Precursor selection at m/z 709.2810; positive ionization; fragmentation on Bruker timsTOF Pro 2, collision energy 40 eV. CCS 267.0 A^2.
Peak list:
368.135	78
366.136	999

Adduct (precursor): [2M+Na]+
Molecular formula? C16H25NO5S
Note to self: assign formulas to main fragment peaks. 366.136 C16H25NNaO5S+
